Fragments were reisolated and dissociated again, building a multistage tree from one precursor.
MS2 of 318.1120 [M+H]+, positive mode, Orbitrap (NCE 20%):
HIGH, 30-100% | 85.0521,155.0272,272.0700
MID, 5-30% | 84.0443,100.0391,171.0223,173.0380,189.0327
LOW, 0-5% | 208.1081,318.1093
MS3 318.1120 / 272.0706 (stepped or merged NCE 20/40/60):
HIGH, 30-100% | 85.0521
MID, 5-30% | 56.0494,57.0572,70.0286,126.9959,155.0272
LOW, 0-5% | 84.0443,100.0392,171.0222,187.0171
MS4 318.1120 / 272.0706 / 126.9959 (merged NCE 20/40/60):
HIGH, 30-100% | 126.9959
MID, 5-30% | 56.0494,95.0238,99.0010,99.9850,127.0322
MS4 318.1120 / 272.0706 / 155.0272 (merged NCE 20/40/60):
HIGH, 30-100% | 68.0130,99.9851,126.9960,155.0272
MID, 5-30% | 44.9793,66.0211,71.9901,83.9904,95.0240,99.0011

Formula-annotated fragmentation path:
C12H20N3O5S+, minus C2H6O gives C10H14N3O4S+, minus C6H11NO3 gives C4H3N2OS+
1. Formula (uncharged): C12H19N3O5S
2. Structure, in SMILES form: N1(S(=O)(=O)c2nn(CC)cc2C(=O)OCC)CCOCC1
3. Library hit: ethyl 1-ethyl-3-(morpholin-4-ylsulfonyl)-1H-pyrazole-4-carboxylate
